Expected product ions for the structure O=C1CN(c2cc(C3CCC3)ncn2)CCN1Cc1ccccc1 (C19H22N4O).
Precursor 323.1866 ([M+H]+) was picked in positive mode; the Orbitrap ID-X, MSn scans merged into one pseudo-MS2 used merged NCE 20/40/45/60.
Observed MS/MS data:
up to 5%: 149.0947 147.0790 146.0712 120.0682 | 5 to 30%: 134.0712 106.0525 148.0868 204.1006 135.0790 91.0542 | over 30%: 295.1553 323.1865
